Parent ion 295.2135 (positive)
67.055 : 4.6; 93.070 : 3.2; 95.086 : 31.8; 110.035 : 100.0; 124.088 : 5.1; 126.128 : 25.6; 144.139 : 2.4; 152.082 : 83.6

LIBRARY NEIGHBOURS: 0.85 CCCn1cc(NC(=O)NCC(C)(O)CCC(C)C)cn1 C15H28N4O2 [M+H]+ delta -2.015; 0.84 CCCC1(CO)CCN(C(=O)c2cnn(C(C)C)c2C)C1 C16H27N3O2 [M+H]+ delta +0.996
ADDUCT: [M+H]+
FORMULA: C15H26N4O2
FRAGMENTS: 152.082 C7H10N3O+; 126.128 C8H16N+; 124.088 C6H10N3+; 110.035 C4H4N3O+; 95.086 C7H11+
RDBE: 5
SMILES: CCCn1cc(NC(=O)N(C)CC2CCCCC2O)cn1
INSTRUMENT: Bruker timsTOF Pro 2
COLLISION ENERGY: 40 eV
CCS: 177.3
